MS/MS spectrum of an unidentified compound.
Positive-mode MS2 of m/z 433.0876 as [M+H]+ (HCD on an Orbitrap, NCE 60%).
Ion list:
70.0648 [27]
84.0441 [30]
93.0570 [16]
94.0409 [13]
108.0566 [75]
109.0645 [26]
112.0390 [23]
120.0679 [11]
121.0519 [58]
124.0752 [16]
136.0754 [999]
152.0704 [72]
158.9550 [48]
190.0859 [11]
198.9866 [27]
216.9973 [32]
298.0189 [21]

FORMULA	C19H21BrN4O3
SMILES	COc1ccc(N2CC(C(=O)N3CC(Cn4cc(Br)cn4)C3)CC2=O)cc1
